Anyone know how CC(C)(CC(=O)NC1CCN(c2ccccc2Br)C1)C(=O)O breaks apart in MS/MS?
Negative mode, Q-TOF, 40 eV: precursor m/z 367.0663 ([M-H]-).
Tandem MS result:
mz,intensity,formula
349.057,45,C16H18BrN2O2-
109.028,11,C6H5O2-
108.045,7,C6H6NO-
83.050,8,C5H7O-
78.920,100,Br-
Ion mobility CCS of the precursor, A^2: 177.1
